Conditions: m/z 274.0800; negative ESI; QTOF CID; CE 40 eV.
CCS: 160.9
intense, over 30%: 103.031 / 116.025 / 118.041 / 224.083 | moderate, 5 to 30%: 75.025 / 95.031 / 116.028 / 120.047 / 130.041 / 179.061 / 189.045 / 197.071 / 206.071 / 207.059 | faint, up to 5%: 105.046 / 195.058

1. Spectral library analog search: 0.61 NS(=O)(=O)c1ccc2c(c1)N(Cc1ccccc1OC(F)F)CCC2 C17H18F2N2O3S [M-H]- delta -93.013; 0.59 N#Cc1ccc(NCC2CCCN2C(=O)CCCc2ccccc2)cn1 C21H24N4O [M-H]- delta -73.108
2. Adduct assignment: [M-H]-
3. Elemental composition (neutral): C14H11F2N3O
4. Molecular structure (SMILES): FC(F)Oc1cccc(CNc2cc(C#N)ccn2)c1
